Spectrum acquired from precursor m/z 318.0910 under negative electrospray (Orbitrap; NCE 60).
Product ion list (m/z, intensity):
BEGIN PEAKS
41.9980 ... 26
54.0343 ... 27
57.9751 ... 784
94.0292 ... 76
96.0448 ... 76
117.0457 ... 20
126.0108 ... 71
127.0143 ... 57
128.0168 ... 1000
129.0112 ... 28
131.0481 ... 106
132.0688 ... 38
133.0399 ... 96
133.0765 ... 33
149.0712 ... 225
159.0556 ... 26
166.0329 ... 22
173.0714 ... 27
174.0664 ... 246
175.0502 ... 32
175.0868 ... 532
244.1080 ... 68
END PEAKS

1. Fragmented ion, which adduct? [M-H]-
2. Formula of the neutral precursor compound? C15H17N3O3S
3. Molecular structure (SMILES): CC(=O)Nc1ccc(NC(=O)CSc2nc(C)c(C)o2)cc1
